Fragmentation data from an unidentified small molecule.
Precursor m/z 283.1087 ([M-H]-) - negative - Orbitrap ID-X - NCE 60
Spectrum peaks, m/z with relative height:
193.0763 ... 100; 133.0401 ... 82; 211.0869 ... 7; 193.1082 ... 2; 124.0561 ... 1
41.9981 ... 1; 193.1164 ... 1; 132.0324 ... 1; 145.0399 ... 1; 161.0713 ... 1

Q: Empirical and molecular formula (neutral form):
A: C16H16N2O3
Q: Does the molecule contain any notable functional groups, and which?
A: amide; methoxy; benzene ring
Q: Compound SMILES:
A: COCC(=O)Nc1ccccc1NC(=O)c1ccccc1
Q: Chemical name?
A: N-[2-(2-methoxyacetamido)phenyl]benzamide
